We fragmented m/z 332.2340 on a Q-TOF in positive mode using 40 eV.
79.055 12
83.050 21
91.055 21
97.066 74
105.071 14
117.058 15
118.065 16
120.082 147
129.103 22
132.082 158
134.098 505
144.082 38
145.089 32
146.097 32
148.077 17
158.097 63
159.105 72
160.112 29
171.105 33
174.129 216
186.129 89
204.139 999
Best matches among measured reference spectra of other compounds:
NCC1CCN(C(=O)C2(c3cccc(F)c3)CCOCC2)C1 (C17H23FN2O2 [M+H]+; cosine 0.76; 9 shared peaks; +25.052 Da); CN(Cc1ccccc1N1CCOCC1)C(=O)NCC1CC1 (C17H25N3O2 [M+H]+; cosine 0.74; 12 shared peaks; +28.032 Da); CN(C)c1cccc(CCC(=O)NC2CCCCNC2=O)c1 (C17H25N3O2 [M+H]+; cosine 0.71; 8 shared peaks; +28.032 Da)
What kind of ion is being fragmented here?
[M+H]+
What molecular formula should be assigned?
C19H29N3O2
Structural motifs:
amide; tertiary amine; aniline nitrogen; benzene ring; piperidine
Annotation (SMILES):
CC(Nc1ccccc1CN1CCCC(C(N)=O)C1)C1CCOC1
